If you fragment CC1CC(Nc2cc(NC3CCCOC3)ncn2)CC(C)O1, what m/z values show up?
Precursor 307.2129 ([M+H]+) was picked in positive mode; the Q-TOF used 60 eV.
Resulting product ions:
- STRONG: 84.056; 111.067; 135.067; 150.103; 195.124
- MEDIUM: 67.029; 67.055; 69.070; 81.045; 85.065; 108.056; 123.067; 137.083; 149.083; 161.083; 168.114; 221.142
- WEAK: 93.045; 94.040; 123.094
Ion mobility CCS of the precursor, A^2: 183.8
